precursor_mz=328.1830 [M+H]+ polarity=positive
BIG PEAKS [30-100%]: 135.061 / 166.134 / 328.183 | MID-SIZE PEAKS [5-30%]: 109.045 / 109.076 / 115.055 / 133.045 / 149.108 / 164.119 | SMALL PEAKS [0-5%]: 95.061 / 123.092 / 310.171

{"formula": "C19H22FN3O", "fragments": "166.134 C9H16N3+; 135.061 C9H8F+; 133.045 C9H6F+; 115.055 C9H7+; 109.045 C7H6F+", "rdbe": "10", "smiles": "Cc1cc(C2CCN(C(=O)C3CCc4cc(F)ccc43)CC2)[nH]n1", "instrument": "Bruker timsTOF Pro 2", "collision_energy": "20/40/60 eV combined", "ccs": "178.5"}
